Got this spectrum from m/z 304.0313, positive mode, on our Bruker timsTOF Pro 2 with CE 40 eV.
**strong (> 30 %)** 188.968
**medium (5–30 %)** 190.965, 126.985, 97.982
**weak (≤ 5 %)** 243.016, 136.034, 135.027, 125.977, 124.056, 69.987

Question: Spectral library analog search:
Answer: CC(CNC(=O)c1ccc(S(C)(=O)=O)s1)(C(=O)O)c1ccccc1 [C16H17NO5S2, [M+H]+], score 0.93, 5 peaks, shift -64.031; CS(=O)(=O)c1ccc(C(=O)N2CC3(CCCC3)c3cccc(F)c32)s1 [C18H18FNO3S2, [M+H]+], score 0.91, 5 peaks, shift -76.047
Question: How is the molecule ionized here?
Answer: [M+H]+
Question: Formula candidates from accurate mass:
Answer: C9H7F2N5O3S (+0.8 ppm), C11H13NO5S2 (+1.7 ppm), C14H10ClN3OS (+2.4 ppm), C7H9F3N3O5P (+2.7 ppm), C10H10ClN3O6 (-5.9 ppm); 62 CHNOPSFCl formulas within 10 ppm
Question: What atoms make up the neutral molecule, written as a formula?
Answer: C11H13NO5S2
Question: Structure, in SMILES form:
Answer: CS(=O)(=O)c1ccc(C(=O)NCC2(C(=O)O)CC2)s1
